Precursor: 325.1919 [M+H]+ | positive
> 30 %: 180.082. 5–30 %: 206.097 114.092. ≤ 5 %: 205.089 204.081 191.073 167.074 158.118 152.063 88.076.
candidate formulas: C20H24N2O2 (+2.6 ppm), C17H28ClF3 (+4.5 ppm), C15H25ClN6 (+5.2 ppm), C17H28N2O2S (-7.8 ppm); 28 CHNOPSFCl formulas within 10 ppm
formula: C20H24N2O2
precursor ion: C20H25N2O2+
smiles: CN(CC(O)Cn1c2ccccc2c2ccccc21)C1CC(O)C1
instrument: Bruker timsTOF Pro 2
collision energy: 40 eV
ccs: 172.1
